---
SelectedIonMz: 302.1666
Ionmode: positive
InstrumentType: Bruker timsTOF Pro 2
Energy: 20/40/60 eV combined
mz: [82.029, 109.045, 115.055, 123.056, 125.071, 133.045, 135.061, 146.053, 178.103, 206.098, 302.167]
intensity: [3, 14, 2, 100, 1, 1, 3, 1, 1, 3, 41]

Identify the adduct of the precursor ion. [M+H]+. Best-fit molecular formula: C17H20FN3O. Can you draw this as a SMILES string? Cc1c(C(=O)N2CCCC2Cc2cccc(F)c2)cnn1C.
